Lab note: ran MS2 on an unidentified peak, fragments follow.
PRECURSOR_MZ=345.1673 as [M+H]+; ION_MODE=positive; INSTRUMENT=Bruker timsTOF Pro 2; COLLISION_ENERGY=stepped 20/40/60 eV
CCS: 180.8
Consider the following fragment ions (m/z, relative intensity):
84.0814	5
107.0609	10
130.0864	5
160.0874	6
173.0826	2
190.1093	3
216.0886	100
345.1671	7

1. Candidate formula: C16H20N6O3
2. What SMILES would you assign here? Cc1cc(C)nc(-n2nccc2NC(=O)N2CCC(C)(C(=O)O)C2)n1
